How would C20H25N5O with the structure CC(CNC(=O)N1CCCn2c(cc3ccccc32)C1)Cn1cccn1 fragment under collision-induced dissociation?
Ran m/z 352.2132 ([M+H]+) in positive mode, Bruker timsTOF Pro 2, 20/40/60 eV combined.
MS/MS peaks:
above 30% of base peak: 123.092,144.082,166.099,187.123
5-30%: 352.214
below 5%: 69.045,81.045,143.074,170.097,213.103,284.176
